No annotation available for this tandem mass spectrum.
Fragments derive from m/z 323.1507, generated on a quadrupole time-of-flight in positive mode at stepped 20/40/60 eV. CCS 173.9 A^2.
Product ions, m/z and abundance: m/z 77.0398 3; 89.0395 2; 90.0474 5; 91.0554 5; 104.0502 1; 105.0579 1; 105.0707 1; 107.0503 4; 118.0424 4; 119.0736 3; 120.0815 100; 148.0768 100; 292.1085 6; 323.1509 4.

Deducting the [M+H]+ adduct from the precursor gives 323.1507 - 1.0073 = 322.1434 Da.
41 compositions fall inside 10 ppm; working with C18H18N4O2 (+1.4 ppm; RDBE 12).
Assign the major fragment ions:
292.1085 C17H14N3O2+, loss of methylamine (CH5N)
148.0768 C9H10NO+, loss of C9H9N3O
120.0815 C8H10N+, loss of C10H9N3O2
91.0554 C7H7+, loss of C11H12N4O2; benzyl/tropylium
90.0474 C7H6+, loss of C11H13N4O2
Each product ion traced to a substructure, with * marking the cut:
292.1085 *C(=O)c1ccc(CN(C)c2nc(-c3ccccc3)no2)cc1
148.0768 *Cc1ccc(C(=O)NC)cc1
120.0815 *c1ccc(CN(*)C)cc1
91.0554 *Cc1ccc(*)cc1
Solution: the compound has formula C18H18N4O2 and SMILES CNC(=O)c1ccc(CN(C)c2nc(-c3ccccc3)no2)cc1.
